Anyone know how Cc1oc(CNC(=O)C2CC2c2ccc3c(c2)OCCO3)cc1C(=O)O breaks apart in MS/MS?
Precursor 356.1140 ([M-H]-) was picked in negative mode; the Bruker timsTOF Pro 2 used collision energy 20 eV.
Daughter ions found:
[110.0616/56 = C6H8NO-; 148.0423/3 = C8H6NO2-; 218.0819/6 = C12H12NO3-; 255.0513/3; 312.1255/44 = C18H18NO4-; 356.1144/100 = C19H18NO6-]
